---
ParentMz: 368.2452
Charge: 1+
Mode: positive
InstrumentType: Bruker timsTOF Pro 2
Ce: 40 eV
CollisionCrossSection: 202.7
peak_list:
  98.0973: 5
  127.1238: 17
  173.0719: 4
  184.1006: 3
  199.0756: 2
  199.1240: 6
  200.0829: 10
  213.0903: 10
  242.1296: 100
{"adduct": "[M+H]+", "neutral_mass": "367.2372", "formula": "C21H29N5O", "fragments": "242.1296 C14H16N3O+, 213.0903 C12H11N3O+, 200.0829 C11H10N3O+, 199.1240 C13H15N2+, 127.1238 C7H15N2+, 98.0973 C6H12N+", "smiles": "C1CN(C(=O)Nc2cnn(-c3cccc(C)c3)c2CCC)CCN1C1CC1", "name": "4-cyclopropyl-N-[1-(3-methylphenyl)-5-propyl-1H-pyrazol-4-yl]piperazine-1-carboxamide"}
